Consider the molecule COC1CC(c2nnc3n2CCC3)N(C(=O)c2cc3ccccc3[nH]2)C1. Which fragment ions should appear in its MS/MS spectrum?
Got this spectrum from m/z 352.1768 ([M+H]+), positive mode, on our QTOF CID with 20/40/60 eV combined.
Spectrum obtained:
{352.178, 999} (C19H22N5O2+) / {253.109, 167} / {243.114, 61} (C14H15N2O2+) /
{209.140, 180} (C10H17N4O+) / {160.088, 23} (C9H10N3+) / {144.045, 900} (C9H6NO+) /
{136.088, 23} (C7H10N3+) / {116.050, 153} (C8H6N+) / {110.072, 460} (C5H8N3+) /
{100.077, 26} (C5H10NO+) / {89.039, 114}
